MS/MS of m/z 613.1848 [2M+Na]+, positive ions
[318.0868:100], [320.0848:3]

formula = C15H18ClNO3
precursor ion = C30H36Cl2N2NaO6+
instrument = Bruker timsTOF Pro 2
collision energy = 20 eV
ccs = 234.0
